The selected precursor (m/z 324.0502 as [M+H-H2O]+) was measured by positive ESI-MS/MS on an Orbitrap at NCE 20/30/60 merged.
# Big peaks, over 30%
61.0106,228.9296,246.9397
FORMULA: C17H11NO7
